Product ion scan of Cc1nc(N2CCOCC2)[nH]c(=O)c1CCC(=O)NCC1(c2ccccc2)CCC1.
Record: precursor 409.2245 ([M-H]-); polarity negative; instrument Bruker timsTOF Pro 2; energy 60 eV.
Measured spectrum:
Intense: 176.0834 132.0823 230.0945 204.0780 202.0986 215.0692 218.0944 162.0662 206.0934 190.0979 189.0903
Moderate: 248.1045 337.1684 188.0827 363.1812 179.0455 203.0699 177.0914 67.0318 220.1082
